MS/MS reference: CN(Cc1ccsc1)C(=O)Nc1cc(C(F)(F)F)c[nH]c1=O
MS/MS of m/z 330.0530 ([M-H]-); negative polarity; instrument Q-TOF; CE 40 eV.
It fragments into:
203.008 (1.00) C7H2F3N2O2-
183.006 (0.34)
202.999 (0.20)
CCS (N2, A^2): 258.7
